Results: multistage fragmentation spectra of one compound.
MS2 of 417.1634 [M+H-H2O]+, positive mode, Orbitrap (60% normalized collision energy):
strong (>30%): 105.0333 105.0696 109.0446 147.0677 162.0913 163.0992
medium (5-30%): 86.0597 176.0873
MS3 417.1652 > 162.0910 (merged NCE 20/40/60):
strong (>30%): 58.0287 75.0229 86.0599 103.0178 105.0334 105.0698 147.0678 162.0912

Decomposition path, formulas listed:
C22H26FN2O3S+ -(C12H14FNO2S)-> C10H12NO+
Top-ranked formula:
C22H27FN2O4S
Elucidated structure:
CCN(C)C(=O)c1cccc(S(=O)(=O)N2CCC(O)(Cc3ccccc3F)CC2)c1
